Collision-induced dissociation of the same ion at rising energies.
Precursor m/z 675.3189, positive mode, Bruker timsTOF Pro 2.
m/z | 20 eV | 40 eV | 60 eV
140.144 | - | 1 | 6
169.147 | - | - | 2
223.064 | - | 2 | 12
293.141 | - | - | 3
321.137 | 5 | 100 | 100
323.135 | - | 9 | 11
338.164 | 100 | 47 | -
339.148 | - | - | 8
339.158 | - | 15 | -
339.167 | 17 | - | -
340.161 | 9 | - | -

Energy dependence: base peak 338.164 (C17H25ClN3O2+) at low CE -> 321.137 (C17H22ClN2O2+) at high CE.
Ionization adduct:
[2M+H]+
Product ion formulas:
338.164 C17H25ClN3O2+, 321.137 C17H22ClN2O2+, 223.064 C11H12ClN2O+
What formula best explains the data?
C17H24ClN3O2
2D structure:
CC(C)(C)CN1CCCC(Nc2ccc(Cl)c(C(N)=O)c2)C1=O
Record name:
2-chloro-5-{[1-(2,2-dimethylpropyl)-2-oxopiperidin-3-yl]amino}benzamide
